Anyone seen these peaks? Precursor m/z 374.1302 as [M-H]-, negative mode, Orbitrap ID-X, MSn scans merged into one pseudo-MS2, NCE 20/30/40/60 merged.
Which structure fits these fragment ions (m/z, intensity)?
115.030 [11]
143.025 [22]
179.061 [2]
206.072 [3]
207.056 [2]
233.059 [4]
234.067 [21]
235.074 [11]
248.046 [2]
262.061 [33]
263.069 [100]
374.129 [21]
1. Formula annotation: C22H18FN3O2
2. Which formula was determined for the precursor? C22H17FN3O2-
3. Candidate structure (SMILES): Cc1cc(F)c(Nc2ncnc3cc(OCc4ccccc4)ccc23)cc1O
